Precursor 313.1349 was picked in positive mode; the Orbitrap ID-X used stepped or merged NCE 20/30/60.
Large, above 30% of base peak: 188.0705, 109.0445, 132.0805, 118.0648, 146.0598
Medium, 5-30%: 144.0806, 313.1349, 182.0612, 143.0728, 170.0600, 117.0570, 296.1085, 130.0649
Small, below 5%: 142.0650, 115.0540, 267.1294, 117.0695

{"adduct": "[M+H]+", "neutral_mass": "312.1274", "candidate_formulas": "C18H17FN2O2 (+0.7 ppm), C10H18F6N2O2 (+1.2 ppm), C15H18F2N2O3 (-3.0 ppm); 21 CHNOPSFCl formulas within 5 ppm", "formula": "C18H17FN2O2", "fragments": "188.0705 C11H10NO2+; 182.0612 C9H9FNO2+; 146.0598 C9H8NO+; 144.0806 C10H10N+; 143.0728 C10H9N+; 132.0805 C9H10N+; 118.0648 C8H8N+; 109.0445 C7H6F+", "groups": "carboxylic acid, secondary amine, benzene ring, indole, aryl fluoride", "smiles": "O=C(O)C(Cc1c[nH]c2ccccc12)NCc1ccccc1F", "name": "N-(2-fluorobenzyl)tryptophan"}
